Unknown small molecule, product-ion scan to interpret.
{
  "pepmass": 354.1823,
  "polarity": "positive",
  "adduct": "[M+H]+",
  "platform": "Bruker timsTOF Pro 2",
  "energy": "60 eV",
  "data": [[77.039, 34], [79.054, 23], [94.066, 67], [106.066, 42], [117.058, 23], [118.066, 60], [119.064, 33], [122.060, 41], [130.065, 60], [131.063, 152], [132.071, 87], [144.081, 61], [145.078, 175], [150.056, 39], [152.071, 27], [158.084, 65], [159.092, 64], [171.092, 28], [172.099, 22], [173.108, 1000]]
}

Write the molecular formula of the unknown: C20H23N3O3
Connectivity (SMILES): O=C(c1coc(C2CCOCC2)n1)N1CCN(C2CC2)c2ccccc21
